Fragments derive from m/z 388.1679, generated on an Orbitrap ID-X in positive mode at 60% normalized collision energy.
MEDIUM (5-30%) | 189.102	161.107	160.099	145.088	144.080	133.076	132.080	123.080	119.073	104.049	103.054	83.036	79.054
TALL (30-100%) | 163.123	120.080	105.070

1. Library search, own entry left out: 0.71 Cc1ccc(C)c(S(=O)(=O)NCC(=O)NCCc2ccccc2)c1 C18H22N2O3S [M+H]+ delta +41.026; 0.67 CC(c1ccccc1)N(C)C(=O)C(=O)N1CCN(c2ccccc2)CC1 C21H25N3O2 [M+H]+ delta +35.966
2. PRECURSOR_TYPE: [M+H]+
3. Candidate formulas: C14H28Cl2FN5O2 (+0.6 ppm), C13H28ClFN5O3P (+1.0 ppm), C20H25N3O3S (-2.7 ppm), C14H30ClN3O5S (+3.0 ppm), C13H25N9OS2 (-4.5 ppm); 50 CHNOPSFCl formulas within 5 ppm
4. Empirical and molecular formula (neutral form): C20H25N3O3S
5. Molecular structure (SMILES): Cc1ccc(C)c(S(=O)(=O)NCC(=O)N2CCN(c3ccccc3)CC2)c1
